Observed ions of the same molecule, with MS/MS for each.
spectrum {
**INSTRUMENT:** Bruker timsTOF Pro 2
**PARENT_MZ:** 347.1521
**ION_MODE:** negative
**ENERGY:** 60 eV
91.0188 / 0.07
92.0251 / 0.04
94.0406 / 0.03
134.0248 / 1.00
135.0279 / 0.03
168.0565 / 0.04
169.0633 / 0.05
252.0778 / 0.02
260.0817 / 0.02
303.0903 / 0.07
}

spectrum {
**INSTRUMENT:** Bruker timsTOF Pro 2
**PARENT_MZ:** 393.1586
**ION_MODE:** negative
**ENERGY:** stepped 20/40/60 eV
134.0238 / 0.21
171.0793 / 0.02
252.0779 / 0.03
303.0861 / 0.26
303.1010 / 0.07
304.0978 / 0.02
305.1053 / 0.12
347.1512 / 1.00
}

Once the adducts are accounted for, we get 348.1594 from 347.1521 as [M-H]-; 348.1604 from 393.1586 as [M+HCOO]-.
Formula: C20H20N4O2
Fragments: from the [M-H]- precursor, 303.0903 C17H11N4O2-, 168.0565 C10H6N3-, 134.0248 C7H4NO2-, 92.0251 C4H2N3-, 91.0188 C6H3O-
Smiles: CC(C)Oc1cccc(NC(=O)c2cccc(Nc3ncccn3)c2)c1
Name: N-[3-(propan-2-yloxy)phenyl]-3-[(pyrimidin-2-yl)amino]benzamide
